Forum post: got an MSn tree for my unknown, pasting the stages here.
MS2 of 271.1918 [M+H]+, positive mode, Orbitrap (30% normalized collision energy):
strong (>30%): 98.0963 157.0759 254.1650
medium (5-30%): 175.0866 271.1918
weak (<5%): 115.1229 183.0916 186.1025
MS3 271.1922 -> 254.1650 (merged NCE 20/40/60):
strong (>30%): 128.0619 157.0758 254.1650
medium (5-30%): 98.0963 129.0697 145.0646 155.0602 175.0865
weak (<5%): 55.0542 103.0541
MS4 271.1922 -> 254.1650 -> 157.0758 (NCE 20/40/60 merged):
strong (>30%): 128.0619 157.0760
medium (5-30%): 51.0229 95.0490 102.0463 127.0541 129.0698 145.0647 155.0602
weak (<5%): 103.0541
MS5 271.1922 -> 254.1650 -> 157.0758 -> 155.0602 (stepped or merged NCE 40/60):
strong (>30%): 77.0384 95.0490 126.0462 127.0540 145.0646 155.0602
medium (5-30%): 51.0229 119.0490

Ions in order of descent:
C16H23N4+ -(H3N)-> C16H20N3+ -(C6H11N)-> C10H9N2+ -(H2)-> C10H7N2+
Question: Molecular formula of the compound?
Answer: C16H22N4
Question: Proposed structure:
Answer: CC1CC(N)CCN1Cc1cc(-c2ccccc2)n[nH]1
